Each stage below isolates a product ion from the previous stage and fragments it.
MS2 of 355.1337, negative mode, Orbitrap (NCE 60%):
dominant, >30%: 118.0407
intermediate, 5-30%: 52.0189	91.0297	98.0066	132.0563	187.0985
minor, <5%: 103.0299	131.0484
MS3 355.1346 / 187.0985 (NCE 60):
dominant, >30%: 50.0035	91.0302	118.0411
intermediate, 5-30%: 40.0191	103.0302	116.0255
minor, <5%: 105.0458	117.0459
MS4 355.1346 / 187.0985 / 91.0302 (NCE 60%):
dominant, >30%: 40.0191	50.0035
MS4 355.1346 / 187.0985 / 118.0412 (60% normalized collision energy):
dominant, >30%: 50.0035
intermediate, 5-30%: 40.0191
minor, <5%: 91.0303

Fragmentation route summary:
C17H19N6OS-, minus C7H8N2OS gives C10H11N4-, minus C5H8N2 gives C5H3N2-
C17H19N6OS-, minus C7H8N2OS gives C10H11N4-, minus C4H7N gives C6H4N3-
Q: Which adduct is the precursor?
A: [M-H]-
Q: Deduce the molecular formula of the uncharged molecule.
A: C17H20N6OS
Q: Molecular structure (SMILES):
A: Cc1csc(C(C)NC(=O)N2CCN(c3ccc(C#N)cn3)CC2)n1
Q: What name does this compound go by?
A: 4-(5-cyanopyridin-2-yl)-N-[1-(4-methyl-1,3-thiazol-2-yl)ethyl]piperazine-1-carboxamide
